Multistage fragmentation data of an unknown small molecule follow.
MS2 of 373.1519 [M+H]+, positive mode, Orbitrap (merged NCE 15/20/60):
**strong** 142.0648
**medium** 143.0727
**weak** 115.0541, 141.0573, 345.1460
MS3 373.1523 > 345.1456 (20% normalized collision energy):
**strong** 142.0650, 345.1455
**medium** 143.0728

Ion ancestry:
C19H17N8O+ -(N2)-> C19H17N6O+
formula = C19H16N8O
smiles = OCCn1cc(-c2cnc3nnn(Cc4ccc5ncccc5c4)c3n2)cn1
